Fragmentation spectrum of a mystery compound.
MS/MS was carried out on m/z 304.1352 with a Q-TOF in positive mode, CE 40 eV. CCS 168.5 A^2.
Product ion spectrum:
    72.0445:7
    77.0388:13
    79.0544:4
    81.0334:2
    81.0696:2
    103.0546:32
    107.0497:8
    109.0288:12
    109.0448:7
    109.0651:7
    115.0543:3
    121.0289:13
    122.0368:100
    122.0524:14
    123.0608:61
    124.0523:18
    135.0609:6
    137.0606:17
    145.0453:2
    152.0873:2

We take [M+H]+, so the intact neutral weighs 304.1352 - 1.0073 = 303.1279 Da.
34 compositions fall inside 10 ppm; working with C17H18FNO3 (+2.8 ppm; RDBE 9).
Fragment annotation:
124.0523 C7H8O2+, loss of C10H11FNO
123.0608 C8H8F+, loss of C9H11NO3
122.0524 C8H7F+, loss of C9H12NO3
122.0368 C7H6O2+, loss of C10H13FNO
121.0289 C7H5O2+, loss of C10H14FNO
109.0288 C6H5O2+, loss of C11H14FNO
107.0497 C7H7O+, loss of C10H12FNO2
103.0546 C8H7+, loss of C9H12FNO3
77.0388 C6H5+, loss of C11H14FNO3; phenyl
Parts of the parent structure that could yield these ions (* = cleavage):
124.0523 *Oc1ccccc1OC
123.0608 *CCc1ccc(F)cc1
122.0524 *CCc1ccc(F)cc1
122.0368 *Oc1ccccc1OC
So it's COc1ccccc1OCC(=O)NCCc1ccc(F)cc1, which fits C17H18FNO3.
